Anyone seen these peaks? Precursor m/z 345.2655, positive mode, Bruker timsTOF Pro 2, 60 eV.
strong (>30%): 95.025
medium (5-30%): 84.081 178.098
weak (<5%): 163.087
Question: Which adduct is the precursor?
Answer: [M+H]+
Question: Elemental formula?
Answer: C20H32N4O
Question: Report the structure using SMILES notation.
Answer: O=C(c1ccnn1C1CCCC1)N1CCCC(N2CCCCCC2)C1
